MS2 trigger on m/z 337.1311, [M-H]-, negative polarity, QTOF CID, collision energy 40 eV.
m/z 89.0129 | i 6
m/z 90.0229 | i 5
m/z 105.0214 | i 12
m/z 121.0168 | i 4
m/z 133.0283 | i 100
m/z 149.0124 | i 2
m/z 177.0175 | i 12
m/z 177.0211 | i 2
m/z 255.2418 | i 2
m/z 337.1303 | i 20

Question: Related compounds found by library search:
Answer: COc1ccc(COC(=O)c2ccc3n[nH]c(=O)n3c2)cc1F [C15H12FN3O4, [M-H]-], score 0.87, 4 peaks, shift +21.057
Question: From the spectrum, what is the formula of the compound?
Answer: C18H18N4O3
Question: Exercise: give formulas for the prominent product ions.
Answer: 177.0175 C7H3N3O3-
Question: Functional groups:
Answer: ester; aniline nitrogen; benzene ring; pyridine; pyrrolidine
Question: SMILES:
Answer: O=C(OCC1CCN(c2ccccc2)C1)c1ccc2n[nH]c(=O)n2c1
